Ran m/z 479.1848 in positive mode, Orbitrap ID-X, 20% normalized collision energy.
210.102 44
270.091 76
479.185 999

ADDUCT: [M+H]+
FORMULA: C24H26N6O3S
SMILES: CCn1cnc(S(=O)(=O)N2CCCC(C(=O)Nc3ccc(-c4nc5ccccc5[nH]4)cc3)C2)c1
NAME: N-[4-(1H-1,3-BENZODIAZOL-2-YL)PHENYL]-1-[(1-ETHYL-1H-IMIDAZOL-4-YL)SULFONYL]PIPERIDINE-3-CARBOXAMIDE
